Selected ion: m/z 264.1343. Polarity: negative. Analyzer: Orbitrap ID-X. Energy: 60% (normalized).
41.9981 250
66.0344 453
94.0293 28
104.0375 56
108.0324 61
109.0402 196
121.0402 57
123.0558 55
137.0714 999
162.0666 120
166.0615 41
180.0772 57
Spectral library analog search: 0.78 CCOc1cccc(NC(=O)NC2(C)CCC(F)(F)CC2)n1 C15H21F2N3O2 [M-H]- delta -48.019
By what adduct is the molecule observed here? [M-H]-
Deduce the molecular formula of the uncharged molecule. C13H19N3O3
Key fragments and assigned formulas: 137.0714 C7H9N2O-; 66.0344 C4H4N-; 41.9981 CNO-
Structure, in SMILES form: CN(CC1(O)CCCC1)C(=O)c1cc(C(N)=O)c[nH]1
